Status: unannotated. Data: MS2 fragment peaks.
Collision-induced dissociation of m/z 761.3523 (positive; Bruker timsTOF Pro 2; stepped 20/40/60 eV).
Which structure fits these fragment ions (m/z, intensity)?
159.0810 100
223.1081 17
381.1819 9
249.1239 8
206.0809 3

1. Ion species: [2M+H]+
2. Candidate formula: C22H24N2O4
3. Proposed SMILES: CNC(=O)COc1cccc(CC(=O)NC(C)c2oc3ccccc3c2C)c1
